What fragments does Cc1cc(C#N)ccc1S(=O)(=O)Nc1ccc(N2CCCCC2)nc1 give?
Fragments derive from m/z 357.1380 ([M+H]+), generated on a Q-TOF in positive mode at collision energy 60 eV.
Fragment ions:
- s > 30 %: 134.0717 [C7H8N3+] / 150.1155 [C9H14N2+] / 107.0608 [C6H7N2+] / 121.0708
- m 5–30 %: 177.1264 / 135.0852 / 149.1060 [C9H13N2+] / 80.0502 [C5H6N+] / 94.0531 [C5H6N2+] / 148.0875 [C8H10N3+] / 93.0452 [C5H5N2+] / 122.0785 / 94.0657 / 81.0456 / 95.0629
- w ≤ 5 %: 104.0502 [C7H6N+]
